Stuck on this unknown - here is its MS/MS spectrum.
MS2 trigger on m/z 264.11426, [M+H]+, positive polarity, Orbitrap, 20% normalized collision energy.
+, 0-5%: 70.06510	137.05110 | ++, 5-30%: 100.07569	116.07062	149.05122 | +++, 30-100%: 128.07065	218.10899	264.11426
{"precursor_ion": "C13H15FN3O2+", "neutral_losses": "CH2O2 (formic acid (or H2O + CO)) to 218.10899", "diagnostic_ions": "70.06510 = pyrrolinium (proline/pyrrolidine immonium)", "formula": "C13H14FN3O2", "smiles": "O=C(O)C1CCCN1Cc1nc2c(F)cccc2[nH]1"}
